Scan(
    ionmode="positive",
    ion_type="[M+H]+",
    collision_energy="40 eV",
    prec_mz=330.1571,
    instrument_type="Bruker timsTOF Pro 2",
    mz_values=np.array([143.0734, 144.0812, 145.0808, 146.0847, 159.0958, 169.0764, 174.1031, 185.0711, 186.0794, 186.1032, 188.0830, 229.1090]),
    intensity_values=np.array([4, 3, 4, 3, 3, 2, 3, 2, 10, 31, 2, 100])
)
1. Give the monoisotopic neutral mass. 329.1488
2. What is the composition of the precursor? C16H20N5O3+
3. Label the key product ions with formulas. 229.1090 C12H13N4O+, 186.1032 C11H12N3+, 174.1031 C10H12N3+
4. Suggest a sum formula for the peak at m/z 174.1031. C10H12N3+
5. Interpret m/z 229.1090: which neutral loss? C4H7NO2
6. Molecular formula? C16H19N5O3
7. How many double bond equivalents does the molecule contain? 10
8. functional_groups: carboxylic acid; urea; pyridine; pyrazole
9. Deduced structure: Cc1cc(C)n(-c2ccc(CNC(=O)N3CC(C(=O)O)C3)cn2)n1
